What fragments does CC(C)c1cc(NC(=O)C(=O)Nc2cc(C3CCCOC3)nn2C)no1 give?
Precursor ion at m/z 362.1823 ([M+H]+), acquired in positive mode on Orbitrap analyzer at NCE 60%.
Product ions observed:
strong [above 30% of base peak]: 136.0505 [C6H6N3O+]
medium [5-30%]: 67.0542 [C5H7+], 162.0662 [C8H8N3O+], 190.0975 [C10H12N3O+], 208.1082 [C10H14N3O2+]
weak [below 5%]: 83.0239 [C3H3N2O+], 119.0604 [C7H7N2+], 124.0505 [C5H6N3O+], 132.0682 [C8H8N2+], 147.0917 [C9H11N2+], 149.0710 [C8H9N2O+], 164.0819 [C8H10N3O+], 178.0976 [C9H12N3O+]
